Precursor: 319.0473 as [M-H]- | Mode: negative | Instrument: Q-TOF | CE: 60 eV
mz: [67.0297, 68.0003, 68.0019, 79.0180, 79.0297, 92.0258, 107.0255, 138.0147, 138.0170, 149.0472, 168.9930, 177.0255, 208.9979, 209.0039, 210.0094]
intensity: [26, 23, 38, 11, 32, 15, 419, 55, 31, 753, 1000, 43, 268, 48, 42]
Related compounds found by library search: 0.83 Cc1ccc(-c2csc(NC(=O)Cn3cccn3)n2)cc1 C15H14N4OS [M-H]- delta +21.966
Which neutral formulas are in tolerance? C16H8N4O4 (+0.1 ppm), C14H10F2N4OS (+0.7 ppm), C7H18FN4O3PS2 (+1.2 ppm), C9H10F6N4S (+4.8 ppm); 87 CHNOPSFCl formulas within 10 ppm
Assigned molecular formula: C14H10F2N4OS
Fragment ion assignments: 208.9979 C9H3F2N2S-; 107.0255 C5H3N2O-; 79.0297 C4H3N2-
Putative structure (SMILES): O=C(Cn1cccn1)Nc1nc(-c2ccc(F)c(F)c2)cs1
